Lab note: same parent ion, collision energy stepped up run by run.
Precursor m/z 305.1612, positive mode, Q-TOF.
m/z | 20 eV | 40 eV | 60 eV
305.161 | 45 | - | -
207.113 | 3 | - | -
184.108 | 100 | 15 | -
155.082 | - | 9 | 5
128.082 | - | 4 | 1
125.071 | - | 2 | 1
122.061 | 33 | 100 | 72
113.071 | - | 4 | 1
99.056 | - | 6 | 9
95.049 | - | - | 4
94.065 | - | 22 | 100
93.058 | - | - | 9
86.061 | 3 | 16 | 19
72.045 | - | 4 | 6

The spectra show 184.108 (C8H14N3O2+) as the strongest signal at low energy, with 94.065 (C6H8N+) taking its place at high energy.
Question: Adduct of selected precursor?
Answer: [M+H]+
Question: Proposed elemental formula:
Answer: C15H20N4O3
Question: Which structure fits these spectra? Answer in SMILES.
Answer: CCc1nnc(C2CN(Cc3nc(C)ccc3O)CCO2)o1
